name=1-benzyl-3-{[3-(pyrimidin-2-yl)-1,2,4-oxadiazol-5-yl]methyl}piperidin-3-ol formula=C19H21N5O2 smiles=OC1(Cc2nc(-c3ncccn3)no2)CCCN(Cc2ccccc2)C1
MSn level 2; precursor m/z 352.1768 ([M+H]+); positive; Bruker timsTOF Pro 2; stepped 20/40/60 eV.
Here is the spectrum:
ABUNDANT: 352.1774 [C19H22N5O2+] 91.0553 [C7H7+]. LESS ABUNDANT: 186.1287 [C13H16N+] 190.1236 [C12H16NO+] 334.1667 [C19H20N5O+] 212.1078 172.1132 [C12H14N+] 306.1722 [C18H20N5+]. LOW ABUNDANCE: 163.0626 [C7H7N4O+] 229.1342.
CCS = 182.9
